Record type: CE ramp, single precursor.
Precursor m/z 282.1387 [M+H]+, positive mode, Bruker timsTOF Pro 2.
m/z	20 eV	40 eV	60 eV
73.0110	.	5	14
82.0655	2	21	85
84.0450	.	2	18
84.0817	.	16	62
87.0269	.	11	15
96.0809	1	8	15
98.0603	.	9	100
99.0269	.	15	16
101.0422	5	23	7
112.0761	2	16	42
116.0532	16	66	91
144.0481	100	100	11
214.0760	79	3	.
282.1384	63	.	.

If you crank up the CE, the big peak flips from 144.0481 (C6H10NOS+) to 98.0603 (C5H8NO+).
- MS2 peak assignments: 214.0760 C7H12N5OS+, 144.0481 C6H10NOS+, 116.0532 C5H10NS+, 112.0761 C6H10NO+, 101.0422 C5H9S+, 99.0269 C5H7S+, 98.0603 C5H8NO+, 96.0809 C6H10N+
- Best-fit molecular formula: C12H19N5OS
- Output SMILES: O=C1NCCCCC1Sc1nnnn1C1CCCC1
